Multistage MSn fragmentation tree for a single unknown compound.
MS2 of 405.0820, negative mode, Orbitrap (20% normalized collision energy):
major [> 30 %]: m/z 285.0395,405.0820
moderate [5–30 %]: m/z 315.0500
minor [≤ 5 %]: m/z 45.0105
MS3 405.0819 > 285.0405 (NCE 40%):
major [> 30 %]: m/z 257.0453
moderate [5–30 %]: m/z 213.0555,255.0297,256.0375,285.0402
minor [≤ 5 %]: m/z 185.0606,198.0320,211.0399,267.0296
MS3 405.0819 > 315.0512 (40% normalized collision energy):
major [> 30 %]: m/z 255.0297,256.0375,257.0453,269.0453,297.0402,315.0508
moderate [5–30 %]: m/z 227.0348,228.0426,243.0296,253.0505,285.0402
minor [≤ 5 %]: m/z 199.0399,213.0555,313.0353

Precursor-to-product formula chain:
C19H17O10- -(C4H8O4)-> C15H9O6-
C19H17O10- -(C3H6O3)-> C16H11O7-
{"adduct": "[M-H]-", "formula": "C19H18O10", "class": "Benzopyrans", "smiles": "O=c1c2cc(O)ccc2oc2cc(O)c(C3OC(CO)C(O)C(O)C3O)c(O)c12", "name": "Neolancerin"}
